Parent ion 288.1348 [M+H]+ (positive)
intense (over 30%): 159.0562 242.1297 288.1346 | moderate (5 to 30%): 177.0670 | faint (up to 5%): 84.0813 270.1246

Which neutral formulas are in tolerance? C9H23Cl2N5O (-1.5 ppm), C15H17N3O3 (+1.9 ppm), C15H17F4N (-7.6 ppm); 28 CHNOPSFCl formulas within 10 ppm. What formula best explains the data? C15H17N3O3. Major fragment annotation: 242.1297 C14H16N3O+, 159.0562 C9H7N2O+, 84.0813 C5H10N+. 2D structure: Cc1cccc2nc(C(=O)N3CCCCC3C(=O)O)cn12. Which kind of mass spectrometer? Bruker timsTOF Pro 2. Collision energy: 20 eV. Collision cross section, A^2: 166.6.
